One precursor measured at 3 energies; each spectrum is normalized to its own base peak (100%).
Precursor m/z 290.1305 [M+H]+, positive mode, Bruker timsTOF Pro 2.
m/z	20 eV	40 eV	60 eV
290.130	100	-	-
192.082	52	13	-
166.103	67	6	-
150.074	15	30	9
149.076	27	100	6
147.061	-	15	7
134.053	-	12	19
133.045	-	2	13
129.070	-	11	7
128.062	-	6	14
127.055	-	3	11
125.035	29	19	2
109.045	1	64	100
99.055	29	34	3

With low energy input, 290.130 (C15H17FN3O2+) is the prominent product ion; with high energy input, 109.045 (C7H6F+) is.
fragments	192.082 C11H11FNO+; 166.103 C10H13FN+; 149.076 C10H10F+; 147.061 C10H8F+; 134.053 C9H7F+; 133.045 C9H6F+; 129.070 C10H9+; 127.055 C10H7+
formula	C15H16FN3O2
smiles	Cc1cc(NC(=O)N2CCc3cccc(F)c3C2C)no1
